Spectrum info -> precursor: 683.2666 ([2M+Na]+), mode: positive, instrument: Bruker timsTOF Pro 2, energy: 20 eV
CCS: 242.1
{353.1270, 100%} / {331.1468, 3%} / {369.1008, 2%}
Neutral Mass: 330.1380
Formula: C18H19FN2O3
Precursor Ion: C36H38F2N4NaO6+
Fragments: 353.1270 C18H19FN2NaO3+
